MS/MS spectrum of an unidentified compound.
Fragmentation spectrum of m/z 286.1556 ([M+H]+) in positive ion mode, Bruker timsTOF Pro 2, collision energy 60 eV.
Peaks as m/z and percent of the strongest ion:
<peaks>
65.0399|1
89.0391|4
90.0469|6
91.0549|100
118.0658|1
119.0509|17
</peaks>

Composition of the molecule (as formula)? C16H19N3O2
SMILES: N(C)(C)C(=O)c1cccc(Cn2cnc(C)c(C)c2=O)c1
Common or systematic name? 3-[(4,5-dimethyl-6-oxo-1,6-dihydropyrimidin-1-yl)methyl]-N,N-dimethylbenzamide
